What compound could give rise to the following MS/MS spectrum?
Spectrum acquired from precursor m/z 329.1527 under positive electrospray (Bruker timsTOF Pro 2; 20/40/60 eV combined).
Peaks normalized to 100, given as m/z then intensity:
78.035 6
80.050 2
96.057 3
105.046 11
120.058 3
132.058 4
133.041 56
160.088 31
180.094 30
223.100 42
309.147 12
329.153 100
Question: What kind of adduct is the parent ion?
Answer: [M+H]+
Question: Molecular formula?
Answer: C16H17FN6O
Question: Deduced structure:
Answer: Cn1cc(C#N)cc1C(=O)NCC1CC(F)CN1c1cccnn1
